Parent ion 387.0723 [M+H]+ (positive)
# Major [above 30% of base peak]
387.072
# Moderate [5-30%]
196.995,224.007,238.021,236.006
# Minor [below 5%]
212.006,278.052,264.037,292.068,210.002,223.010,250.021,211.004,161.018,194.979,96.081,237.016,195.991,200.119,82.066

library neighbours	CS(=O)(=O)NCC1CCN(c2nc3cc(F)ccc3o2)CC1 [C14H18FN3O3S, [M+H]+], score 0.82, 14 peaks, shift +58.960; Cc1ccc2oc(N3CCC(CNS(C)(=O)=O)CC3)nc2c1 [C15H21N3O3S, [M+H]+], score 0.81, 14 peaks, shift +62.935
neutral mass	386.0638
formula	C15H19ClN4O2S2
smiles	CS(=O)(=O)NCC1CCN(c2ccc(-c3ccc(Cl)s3)nn2)CC1
instrument	Bruker timsTOF Pro 2
collision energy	stepped 20/40/60 eV
ccs	189.4
